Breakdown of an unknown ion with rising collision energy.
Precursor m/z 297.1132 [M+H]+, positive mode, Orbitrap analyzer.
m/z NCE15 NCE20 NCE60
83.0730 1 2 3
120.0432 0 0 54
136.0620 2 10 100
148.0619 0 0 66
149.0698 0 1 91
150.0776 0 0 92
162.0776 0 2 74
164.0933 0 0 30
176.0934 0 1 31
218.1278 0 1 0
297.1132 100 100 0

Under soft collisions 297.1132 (C11H17N6O2S+) leads; under hard collisions 136.0620 (C5H6N5+) leads.
Question: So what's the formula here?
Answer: C11H16N6O2S
Question: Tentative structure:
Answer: CC1CN(c2ncnc3nc[nH]c23)CCN1S(C)(=O)=O
